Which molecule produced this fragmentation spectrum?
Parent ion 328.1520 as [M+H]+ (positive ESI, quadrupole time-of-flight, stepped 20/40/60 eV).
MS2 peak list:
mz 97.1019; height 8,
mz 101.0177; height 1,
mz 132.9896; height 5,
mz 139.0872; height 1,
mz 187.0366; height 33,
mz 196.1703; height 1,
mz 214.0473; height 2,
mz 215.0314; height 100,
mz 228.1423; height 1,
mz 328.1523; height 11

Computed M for [M+H]+: 328.1520 - 1.0073 = 327.1447
There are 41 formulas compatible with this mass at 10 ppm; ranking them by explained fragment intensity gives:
C15H25N3OS2 +2.5 ppm, 100%
C13H27FNO3PS +4.3 ppm, 100%
C8H22FN9S2 +7.2 ppm, 99%
C16H26NO2PS +7.8 ppm, 99%
C14H21N3O6 +5.2 ppm, 98%
Result: C15H25N3OS2 (+2.5 ppm, RDBE 5). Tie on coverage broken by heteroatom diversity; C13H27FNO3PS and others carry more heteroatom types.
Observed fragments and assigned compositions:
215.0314 C8H11N2OS2+, loss of C7H15N
187.0366 C7H11N2S2+, loss of C8H15NO
132.9896 C3H5N2S2+, loss of C12H21NO
97.1019 C7H13+, loss of C8H13N3OS2
Rough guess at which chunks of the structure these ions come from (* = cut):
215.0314 *C(=O)C(Sc1nnc(C)s1)C(C)C
187.0366 *C(Sc1nnc(C)s1)C(C)C
132.9896 *Sc1nnc(C)s1
97.1019 *C1CCCCCC1
The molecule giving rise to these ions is Cc1nnc(SC(C(=O)NC2CCCCCC2)C(C)C)s1 (C15H25N3OS2).
